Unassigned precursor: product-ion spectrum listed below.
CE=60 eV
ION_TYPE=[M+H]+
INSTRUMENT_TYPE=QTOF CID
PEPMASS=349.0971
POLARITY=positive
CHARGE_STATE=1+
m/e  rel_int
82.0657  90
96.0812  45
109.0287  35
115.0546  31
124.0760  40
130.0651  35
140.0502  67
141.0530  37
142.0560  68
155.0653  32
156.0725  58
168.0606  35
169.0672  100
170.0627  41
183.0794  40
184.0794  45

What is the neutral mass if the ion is [M+H]+? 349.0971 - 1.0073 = 348.0898 Da.
Elemental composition C15H16N4O4S (+1.7 ppm, RDBE 10), picked from 107 formulas within 10 ppm.
Main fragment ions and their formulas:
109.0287 C6H5O2+, loss of C9H12N4O2S
82.0657 C5H8N+, loss of C10H9N3O4S
Confirmed: Cc1oc(S(=O)(=O)N(C)C)cc1C(=O)Nc1ccc2c[nH]nc2c1 (C15H16N4O4S).
